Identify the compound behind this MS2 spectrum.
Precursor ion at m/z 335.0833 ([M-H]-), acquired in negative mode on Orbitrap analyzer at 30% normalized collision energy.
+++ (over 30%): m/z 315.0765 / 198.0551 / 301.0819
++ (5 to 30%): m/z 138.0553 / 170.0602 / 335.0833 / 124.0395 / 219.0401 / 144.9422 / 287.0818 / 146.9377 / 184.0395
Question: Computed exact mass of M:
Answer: 336.0910
Question: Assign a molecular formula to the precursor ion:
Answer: C19H12FN2O3-
Question: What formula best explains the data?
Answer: C19H13FN2O3
Question: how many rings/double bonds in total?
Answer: 14
Question: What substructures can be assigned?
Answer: amide, benzene ring, aryl fluoride
Question: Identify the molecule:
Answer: N-(2-FLUOROPHENYL)-1-METHYL-4-OXO-1H,4H-CHROMENO[4,3-B]PYRROLE-2-CARBOXAMIDE
Question: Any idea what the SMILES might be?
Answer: Cn1c(C(=O)Nc2ccccc2F)cc2c(=O)oc3ccccc3c21
